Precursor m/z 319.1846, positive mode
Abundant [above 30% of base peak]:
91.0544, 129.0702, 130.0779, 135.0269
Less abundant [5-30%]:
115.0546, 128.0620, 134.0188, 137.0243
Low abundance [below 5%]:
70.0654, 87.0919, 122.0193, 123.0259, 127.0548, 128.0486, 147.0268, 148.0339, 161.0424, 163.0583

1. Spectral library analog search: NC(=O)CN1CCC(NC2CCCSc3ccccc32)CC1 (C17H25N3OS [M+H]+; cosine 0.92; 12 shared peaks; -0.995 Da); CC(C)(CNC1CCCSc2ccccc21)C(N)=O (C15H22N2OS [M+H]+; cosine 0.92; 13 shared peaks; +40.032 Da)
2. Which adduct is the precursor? [M+H]+
3. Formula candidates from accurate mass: C18H26N2OS (+2.3 ppm), C15H24F6 (-2.8 ppm), C17H28ClFO2 (+3.6 ppm); 27 CHNOPSFCl formulas within 10 ppm
4. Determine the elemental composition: C18H26N2OS
5. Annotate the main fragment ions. 135.0269 C8H7S+, 130.0779 C10H10+, 129.0702 C10H9+, 115.0546 C9H7+, 91.0544 C7H7+
6. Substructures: amide; secondary amine; thioether; benzene ring; pyrrolidine
7. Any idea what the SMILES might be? c1ccc2c(c1)SCCCC2NC1CCN(C(=O)C(C)C)C1
8. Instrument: Bruker timsTOF Pro 2
9. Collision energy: 60 eV
10. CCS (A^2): 174.4
